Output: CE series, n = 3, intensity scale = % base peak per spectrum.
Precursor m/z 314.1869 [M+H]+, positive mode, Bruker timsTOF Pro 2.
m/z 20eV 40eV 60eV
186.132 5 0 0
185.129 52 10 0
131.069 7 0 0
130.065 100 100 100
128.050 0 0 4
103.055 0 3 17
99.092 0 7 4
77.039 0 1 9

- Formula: C18H23N3O2
- Compound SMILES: O=C(O)C1(CN2CCN(Cc3cc4ccccc4[nH]3)CC2)CC1
